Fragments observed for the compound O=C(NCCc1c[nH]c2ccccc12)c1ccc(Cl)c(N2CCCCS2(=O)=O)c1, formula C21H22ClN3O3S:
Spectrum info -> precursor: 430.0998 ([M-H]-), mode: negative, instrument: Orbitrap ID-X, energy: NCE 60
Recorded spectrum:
41.9980/6% (CNO-), 63.9617/100%, 64.9695/17%, 169.0161/2%
